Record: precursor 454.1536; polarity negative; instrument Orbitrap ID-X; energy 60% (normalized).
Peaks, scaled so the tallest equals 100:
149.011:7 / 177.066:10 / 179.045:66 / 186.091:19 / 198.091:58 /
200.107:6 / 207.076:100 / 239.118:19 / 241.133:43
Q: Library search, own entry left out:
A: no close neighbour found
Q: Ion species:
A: [M+Cl]-
Q: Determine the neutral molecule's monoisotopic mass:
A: 419.1845
Q: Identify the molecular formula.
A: C24H25N3O4
Q: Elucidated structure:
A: Cc1cc(C)c2[nH]c3c(c(=O)c2c1)CN(CC(=O)Nc1ccc2c(c1)OCCO2)CC3
